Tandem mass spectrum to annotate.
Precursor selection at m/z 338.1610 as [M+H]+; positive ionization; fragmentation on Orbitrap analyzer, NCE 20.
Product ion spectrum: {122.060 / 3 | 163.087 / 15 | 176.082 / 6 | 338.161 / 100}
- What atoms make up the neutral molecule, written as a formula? C18H19N5O2
- Structure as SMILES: Cc1ncc(C(=O)Oc2ccc(-c3ncn(C)n3)cc2)c(C(C)C)n1
